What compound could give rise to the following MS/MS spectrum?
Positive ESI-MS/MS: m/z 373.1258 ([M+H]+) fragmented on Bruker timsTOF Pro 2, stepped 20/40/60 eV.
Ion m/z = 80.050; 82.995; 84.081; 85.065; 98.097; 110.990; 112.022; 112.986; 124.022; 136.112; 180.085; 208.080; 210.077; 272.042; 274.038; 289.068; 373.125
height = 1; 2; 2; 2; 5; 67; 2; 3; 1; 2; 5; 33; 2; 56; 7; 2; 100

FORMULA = C16H24N2O4S2
NAME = N-[(3-methyloxetan-3-yl)methyl]-5-[(4-methylpiperidin-1-yl)sulfonyl]thiophene-2-carboxamide
SMILES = CC1CCN(S(=O)(=O)c2ccc(C(=O)NCC3(C)COC3)s2)CC1
